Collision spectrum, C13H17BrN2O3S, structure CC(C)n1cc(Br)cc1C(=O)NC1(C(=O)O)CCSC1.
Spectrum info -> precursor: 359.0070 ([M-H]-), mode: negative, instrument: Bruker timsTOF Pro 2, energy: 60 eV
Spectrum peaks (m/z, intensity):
78.9194 | 33% <Br-> / 143.9456 | 100% <C4H3BrN-> / 226.9805 | 6% / 226.9873 | 4%
